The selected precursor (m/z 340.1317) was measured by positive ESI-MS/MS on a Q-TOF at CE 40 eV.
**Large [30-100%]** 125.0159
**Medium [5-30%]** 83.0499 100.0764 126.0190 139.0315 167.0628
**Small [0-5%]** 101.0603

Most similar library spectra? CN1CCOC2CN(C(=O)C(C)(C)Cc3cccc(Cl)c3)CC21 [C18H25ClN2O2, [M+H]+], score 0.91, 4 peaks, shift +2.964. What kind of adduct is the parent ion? [M+H]+. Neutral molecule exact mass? 339.1237. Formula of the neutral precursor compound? C17H22ClNO4. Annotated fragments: 167.0628 C10H12Cl+; 125.0159 C7H6Cl+; 101.0603 C5H9O2+; 100.0764 C5H10NO+; 83.0499 C5H7O+. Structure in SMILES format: CC(C)C(NC(=O)C1CC(C)C(C(=O)O)O1)c1ccc(Cl)cc1. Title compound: rac-(2R,3R,5R)-5-{[1-(4-chlorophenyl)-2-methylpropyl]carbamoyl}-3-methyloxolane-2-carboxylic acid.
